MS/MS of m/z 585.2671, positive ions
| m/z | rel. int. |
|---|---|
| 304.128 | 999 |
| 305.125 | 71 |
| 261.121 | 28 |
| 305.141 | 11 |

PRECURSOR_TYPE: [2M+Na]+
Neutral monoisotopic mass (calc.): 281.1376
What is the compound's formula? C13H19N3O4
Identify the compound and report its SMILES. COc1ccc(OC)c(CNC(=O)C(C)NC(N)=O)c1
Instrument: Bruker timsTOF Pro 2
Energy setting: stepped 20/40/60 eV
Collision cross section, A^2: 226.1
